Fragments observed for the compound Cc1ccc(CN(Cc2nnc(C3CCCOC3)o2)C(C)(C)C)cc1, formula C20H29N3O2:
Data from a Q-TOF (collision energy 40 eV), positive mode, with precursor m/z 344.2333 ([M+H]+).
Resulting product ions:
m/z 190.160 (I 3) (C13H20N+)
m/z 155.082 (I 8) (C7H11N2O2+)
m/z 134.097 (I 7) (C9H12N+)
m/z 105.070 (I 100) (C8H9+)
m/z 79.055 (I 2) (C6H7+)
m/z 77.039 (I 2) (C6H5+)
